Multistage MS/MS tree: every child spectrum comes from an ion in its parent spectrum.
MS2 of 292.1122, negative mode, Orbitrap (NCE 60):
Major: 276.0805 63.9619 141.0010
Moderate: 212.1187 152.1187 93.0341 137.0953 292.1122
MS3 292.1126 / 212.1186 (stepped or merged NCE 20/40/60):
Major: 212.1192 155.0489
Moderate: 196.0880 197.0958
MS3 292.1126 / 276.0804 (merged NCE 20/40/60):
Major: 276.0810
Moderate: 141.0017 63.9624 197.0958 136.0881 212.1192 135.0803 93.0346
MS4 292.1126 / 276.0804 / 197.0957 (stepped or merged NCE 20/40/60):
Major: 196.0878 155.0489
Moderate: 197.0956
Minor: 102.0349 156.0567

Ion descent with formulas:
C14H18N3O2S-, minus CH4 gives C13H14N3O2S-
{"adduct": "[M-H]-", "formula": "C14H19N3O2S", "smiles": "Cn1nc(C(C)(C)C)cc1NS(=O)(=O)c1ccccc1"}
